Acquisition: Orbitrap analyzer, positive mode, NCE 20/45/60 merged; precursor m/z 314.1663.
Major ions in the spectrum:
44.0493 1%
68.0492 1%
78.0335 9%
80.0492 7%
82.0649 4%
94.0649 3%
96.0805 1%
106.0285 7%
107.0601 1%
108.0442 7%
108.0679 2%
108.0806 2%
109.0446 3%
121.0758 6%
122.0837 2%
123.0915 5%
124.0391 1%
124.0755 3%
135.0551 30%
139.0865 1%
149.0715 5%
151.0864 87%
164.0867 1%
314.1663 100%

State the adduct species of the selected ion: [M+H]+
What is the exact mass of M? 313.1590
Which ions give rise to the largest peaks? 151.0864 C8H11N2O+; 135.0551 C7H7N2O+; 78.0335 C5H4N+
Any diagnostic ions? 109.0446 = fluorobenzyl
Which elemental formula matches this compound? C18H20FN3O
Total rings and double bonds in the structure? 10
Identify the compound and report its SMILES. CN(C)c1ccc(C(=O)N2CCC(c3ccccc3F)C2)cn1
